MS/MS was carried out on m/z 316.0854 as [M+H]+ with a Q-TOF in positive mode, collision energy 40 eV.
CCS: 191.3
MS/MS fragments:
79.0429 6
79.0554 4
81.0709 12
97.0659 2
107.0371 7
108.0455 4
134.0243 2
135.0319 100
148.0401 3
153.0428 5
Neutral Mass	315.0777
Precursor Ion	C13H18NO6S+
Fragments	153.0428 C7H7NO3+; 135.0319 C7H5NO2+; 107.0371 C6H5NO+; 81.0709 C6H9+; 79.0429 C5H5N+
Formula	C13H17NO6S
Rdbe	6
Groups	carboxylic acid, phenol, aniline nitrogen, sulfonamide, benzene ring
Smiles	O=C(O)c1cccc(NS(=O)(=O)CC2CCCCO2)c1O
